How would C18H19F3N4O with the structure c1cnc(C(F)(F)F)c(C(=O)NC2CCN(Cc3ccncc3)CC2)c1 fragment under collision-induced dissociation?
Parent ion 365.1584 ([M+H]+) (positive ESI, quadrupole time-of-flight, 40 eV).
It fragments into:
5–30 % at m/z 80.050 [C5H6N+], 92.050 [C6H6N+], 96.081 [C6H10N+], 121.076 [C7H9N2+], 151.031 [C7H4FN2O+].
> 30 % at m/z 174.017 [C7H3F3NO+], 175.123 [C11H15N2+], 243.074 [C11H10F3N2O+].
Collision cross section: 178.8
